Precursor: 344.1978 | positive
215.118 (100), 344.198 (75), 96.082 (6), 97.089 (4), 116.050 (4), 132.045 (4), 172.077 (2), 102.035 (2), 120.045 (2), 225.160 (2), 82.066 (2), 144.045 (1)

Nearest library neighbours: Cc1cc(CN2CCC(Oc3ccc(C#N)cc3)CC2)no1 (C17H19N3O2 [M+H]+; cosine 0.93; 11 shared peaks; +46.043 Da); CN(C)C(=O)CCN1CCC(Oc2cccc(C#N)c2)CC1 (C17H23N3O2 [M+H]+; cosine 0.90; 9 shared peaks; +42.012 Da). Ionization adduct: [M+H]+. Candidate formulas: C19H25N3O3 (+2.7 ppm), C14H31F2N3S2 (-6.5 ppm), C13H30ClN3O5 (+9.1 ppm); 40 CHNOPSFCl formulas within 10 ppm. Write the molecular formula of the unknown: C19H25N3O3. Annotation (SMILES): N#Cc1ccc(OC2CCN(CC(=O)NCC3CCCO3)CC2)cc1. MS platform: Bruker timsTOF Pro 2. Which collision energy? 20/40/60 eV combined. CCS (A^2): 198.6.
